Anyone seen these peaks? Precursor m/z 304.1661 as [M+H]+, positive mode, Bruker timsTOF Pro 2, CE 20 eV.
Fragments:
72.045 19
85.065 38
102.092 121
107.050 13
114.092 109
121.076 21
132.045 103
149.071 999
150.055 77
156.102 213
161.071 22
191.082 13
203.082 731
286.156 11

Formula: C16H21N3O3
Groups: amide, benzene ring
Name: 2,2-dimethyl-N-{2-[3-(phenoxymethyl)-1,2,4-oxadiazol-5-yl]ethyl}propanamide
Smiles: CC(C)(C)C(=O)NCCc1nc(COc2ccccc2)no1
